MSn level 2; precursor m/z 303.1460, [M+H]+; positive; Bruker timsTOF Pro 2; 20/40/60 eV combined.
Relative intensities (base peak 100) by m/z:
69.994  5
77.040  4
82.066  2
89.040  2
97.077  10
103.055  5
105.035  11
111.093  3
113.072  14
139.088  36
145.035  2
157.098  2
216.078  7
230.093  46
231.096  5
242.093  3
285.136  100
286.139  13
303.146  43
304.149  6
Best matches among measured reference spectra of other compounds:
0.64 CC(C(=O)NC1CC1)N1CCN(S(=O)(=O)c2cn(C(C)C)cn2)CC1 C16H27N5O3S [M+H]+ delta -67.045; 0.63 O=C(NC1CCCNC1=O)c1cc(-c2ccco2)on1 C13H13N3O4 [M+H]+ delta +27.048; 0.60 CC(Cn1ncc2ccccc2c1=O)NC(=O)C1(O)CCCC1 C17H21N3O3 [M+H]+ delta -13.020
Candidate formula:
C15H18N4O3
Structure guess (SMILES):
CN1CCN(C(=O)c2nnc(-c3ccccc3)o2)CC1CO
